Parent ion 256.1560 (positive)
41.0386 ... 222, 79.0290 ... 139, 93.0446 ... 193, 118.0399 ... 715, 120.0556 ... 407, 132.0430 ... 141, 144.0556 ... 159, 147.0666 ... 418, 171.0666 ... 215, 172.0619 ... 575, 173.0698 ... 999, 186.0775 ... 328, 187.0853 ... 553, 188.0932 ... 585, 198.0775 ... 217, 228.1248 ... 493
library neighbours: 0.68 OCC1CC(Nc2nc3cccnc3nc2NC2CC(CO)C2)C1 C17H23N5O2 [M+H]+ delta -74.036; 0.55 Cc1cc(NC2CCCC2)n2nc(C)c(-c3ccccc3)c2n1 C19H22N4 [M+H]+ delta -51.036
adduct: [M+H]+
neutral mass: 255.1484
formula: C14H17N5
groups: nitrile, pyridine, pyrazole
smiles: Cc1nn(C)c2nc(NCC3CCC3)c(C#N)cc12
instrument: Orbitrap ID-X
collision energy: NCE 60%
